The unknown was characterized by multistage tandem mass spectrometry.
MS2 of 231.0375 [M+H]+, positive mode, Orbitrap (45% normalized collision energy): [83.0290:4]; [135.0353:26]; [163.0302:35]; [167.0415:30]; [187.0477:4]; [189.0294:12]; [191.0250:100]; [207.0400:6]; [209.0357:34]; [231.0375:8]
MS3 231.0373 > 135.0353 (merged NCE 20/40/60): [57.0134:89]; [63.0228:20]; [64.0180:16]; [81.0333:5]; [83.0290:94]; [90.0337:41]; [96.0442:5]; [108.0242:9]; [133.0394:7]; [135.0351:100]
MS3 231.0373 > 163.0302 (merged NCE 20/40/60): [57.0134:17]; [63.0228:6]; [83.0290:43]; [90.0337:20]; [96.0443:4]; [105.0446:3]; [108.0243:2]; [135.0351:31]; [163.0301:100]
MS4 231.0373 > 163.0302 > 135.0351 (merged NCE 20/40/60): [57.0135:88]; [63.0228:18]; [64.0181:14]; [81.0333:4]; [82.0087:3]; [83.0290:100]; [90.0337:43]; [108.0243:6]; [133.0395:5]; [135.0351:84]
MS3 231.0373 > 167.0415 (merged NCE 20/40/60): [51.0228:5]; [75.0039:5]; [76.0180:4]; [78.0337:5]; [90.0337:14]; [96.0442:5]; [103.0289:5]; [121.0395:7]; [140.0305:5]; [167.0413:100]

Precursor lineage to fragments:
C9H6F3N2O2+ -(CH2F2O)-> C8H4FN2O+ -(CO)-> C7H4FN2+
C9H6F3N2O2+ -(CHFO2)-> C8H5F2N2+
{"formula": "C9H5F3N2O2", "smiles": "O=C(O)c1c(C(F)(F)F)nc2ccccn12"}
